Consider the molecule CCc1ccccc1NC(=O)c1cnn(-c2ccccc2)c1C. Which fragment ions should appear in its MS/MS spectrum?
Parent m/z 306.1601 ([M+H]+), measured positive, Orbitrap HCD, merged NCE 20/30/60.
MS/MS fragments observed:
[95.0488] 3 / [116.0492] 5 / [118.0649] 15 / [130.0650] 8 /
[157.0760] 4 / [159.0915] 16 / [185.0709] 100 / [306.1602] 82
